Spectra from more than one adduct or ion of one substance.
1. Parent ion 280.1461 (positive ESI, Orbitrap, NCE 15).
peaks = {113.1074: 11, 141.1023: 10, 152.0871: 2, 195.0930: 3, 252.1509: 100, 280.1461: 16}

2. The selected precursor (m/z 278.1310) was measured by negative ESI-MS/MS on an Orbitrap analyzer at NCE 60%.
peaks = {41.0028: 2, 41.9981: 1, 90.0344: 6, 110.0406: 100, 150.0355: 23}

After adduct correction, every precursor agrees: 279.1388 from 280.1461 as [M+H]+; 279.1383 from 278.1310 as [M-H]-.
1. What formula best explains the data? C14H18FN3O2
2. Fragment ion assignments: from the [M-H]- precursor, 110.0406 C6H5FN-; 90.0344 C6H4N-
3. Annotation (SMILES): CCC1C(=O)NCCN1CC(=O)Nc1cccc(F)c1
